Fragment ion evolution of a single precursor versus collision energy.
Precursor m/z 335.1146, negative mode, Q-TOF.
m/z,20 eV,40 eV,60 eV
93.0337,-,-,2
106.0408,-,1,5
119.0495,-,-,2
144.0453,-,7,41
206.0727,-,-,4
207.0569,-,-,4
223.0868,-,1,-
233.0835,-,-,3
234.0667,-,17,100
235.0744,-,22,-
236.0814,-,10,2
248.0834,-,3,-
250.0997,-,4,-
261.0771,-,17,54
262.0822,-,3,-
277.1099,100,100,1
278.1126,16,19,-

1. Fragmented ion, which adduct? [M-H]-
2. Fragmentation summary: 277.1099 C16H13N4O-, 261.0771 C15H9N4O-
3. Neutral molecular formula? C18H16N4O3
4. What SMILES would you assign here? Cn1cc(-c2ccnc(C=Cc3ccc(OCC(=O)O)cc3)n2)cn1
